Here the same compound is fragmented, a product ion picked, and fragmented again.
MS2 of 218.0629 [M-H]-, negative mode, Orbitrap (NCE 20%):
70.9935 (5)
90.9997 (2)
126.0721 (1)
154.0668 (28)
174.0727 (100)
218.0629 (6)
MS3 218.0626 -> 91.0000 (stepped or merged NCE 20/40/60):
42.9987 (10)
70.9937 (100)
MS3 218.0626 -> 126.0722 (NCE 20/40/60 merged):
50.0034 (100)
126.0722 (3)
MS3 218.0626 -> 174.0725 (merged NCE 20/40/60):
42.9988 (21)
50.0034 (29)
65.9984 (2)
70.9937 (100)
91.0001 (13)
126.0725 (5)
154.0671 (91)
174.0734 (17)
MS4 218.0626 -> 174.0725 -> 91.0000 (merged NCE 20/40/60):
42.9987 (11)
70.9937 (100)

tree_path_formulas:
C9H10F2NO3- -(C2HFO3)-> C7H9FN-
C9H10F2NO3- -(CO2)-> C8H10F2NO-
formula: C9H11F2NO3
smiles: CC(C)(C)c1nc(C(F)F)c(C(=O)O)o1
